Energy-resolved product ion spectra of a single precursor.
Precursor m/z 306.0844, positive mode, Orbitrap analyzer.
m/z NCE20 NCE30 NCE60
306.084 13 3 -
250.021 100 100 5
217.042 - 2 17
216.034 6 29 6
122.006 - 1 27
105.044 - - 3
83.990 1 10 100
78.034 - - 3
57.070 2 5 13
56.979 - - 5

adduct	[M+H]+
formula	C13H15N5S2
smiles	n1cccc(-c2nn3c(CSC(C)(C)C)nnc3s2)c1
